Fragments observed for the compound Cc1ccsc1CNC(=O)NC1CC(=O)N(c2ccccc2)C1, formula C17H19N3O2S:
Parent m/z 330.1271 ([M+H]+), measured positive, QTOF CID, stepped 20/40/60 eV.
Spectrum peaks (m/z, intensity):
strong (>30%): 111.027 [C6H7S+] 160.076 [C10H10NO+] 203.082 [C11H11N2O2+]
medium (5-30%): 77.040 [C6H5+] 104.050 [C7H6N+] 117.058 [C8H7N+] 118.066 [C8H8N+] 132.081 [C9H10N+] 232.109 [C12H14N3O2+] 330.128 [C17H20N3O2S+]
weak (<5%): 115.055 [C9H7+] 177.103 [C10H13N2O+]
Ion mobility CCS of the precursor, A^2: 253.4
